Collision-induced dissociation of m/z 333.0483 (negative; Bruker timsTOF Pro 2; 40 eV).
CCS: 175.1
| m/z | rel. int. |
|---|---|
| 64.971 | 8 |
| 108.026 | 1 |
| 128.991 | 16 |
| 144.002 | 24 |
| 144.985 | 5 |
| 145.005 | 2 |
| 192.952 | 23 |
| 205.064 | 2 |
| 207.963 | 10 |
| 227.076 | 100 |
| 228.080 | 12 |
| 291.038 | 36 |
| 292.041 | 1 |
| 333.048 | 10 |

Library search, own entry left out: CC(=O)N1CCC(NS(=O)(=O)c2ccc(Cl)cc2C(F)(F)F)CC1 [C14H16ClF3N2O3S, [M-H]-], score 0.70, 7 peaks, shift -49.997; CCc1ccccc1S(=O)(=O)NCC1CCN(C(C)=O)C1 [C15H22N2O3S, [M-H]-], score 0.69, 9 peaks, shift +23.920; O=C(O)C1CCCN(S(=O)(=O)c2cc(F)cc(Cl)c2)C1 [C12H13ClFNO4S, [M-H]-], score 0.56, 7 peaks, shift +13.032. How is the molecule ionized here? [M-H]-. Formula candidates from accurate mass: C10H19FO7S2 (-0.1 ppm), C11H10ClF3N6O (-0.3 ppm), C13H16ClFN2O3S (+0.5 ppm), C17H10N4O2S (+9.4 ppm), C7H14F3N6O2PS (-9.8 ppm); 109 CHNOPSFCl formulas within 10 ppm. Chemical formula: C13H16ClFN2O3S. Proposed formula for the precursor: C13H15ClFN2O3S-. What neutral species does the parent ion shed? C2H2O (ketene) to 291.038. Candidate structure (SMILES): CC(=O)N1CCC(CNS(=O)(=O)c2cc(F)cc(Cl)c2)C1.
